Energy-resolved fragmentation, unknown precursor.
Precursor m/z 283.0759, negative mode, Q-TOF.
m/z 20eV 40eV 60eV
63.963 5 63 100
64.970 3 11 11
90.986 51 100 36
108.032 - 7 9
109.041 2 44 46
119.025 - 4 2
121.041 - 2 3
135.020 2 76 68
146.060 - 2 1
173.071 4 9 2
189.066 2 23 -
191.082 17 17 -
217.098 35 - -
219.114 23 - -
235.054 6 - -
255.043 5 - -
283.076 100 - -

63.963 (O2S-) becomes the base peak at high energy, while 283.076 (C12H15N2O4S-) holds that role at low energy.
- Give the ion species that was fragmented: [M-H]-
- Major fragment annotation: 219.114 C12H15N2O2-; 217.098 C12H13N2O2-; 191.082 C10H11N2O2-; 189.066 C10H9N2O2-; 135.020 C6H3N2O2-; 109.041 C5H5N2O-; 90.986 C2H3O2S-; 64.970 HO2S-
- Which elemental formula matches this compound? C12H16N2O4S
- Structural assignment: c1(NC(=O)C2CCS(=O)(=O)C2)cccnc1OCC
- Name: N-(2-ethoxypyridin-3-yl)-1,1-dioxo-1lambda6-thiolane-3-carboxamide
